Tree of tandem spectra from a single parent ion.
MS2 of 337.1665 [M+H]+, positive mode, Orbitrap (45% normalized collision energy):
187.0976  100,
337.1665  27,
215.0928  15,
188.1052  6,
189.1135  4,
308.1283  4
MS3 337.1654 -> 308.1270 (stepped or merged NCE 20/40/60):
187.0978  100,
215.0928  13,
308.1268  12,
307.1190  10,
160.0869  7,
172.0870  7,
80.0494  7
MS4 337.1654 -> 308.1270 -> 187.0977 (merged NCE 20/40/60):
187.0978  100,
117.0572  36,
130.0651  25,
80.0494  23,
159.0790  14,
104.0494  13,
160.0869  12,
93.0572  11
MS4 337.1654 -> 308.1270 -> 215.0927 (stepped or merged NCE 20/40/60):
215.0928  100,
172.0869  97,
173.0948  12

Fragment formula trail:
C19H21N4O2+ -(C2H5)-> C17H16N4O2+ -(C7H5O2)-> C10H11N4+
C19H21N4O2+ -(C2H5)-> C17H16N4O2+ -(C6H5O)-> C11H11N4O+
Elemental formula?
C19H20N4O2
Tentative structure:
CCOc1ccccc1C(=O)NCc1cc(-c2ccncc2)nn1C
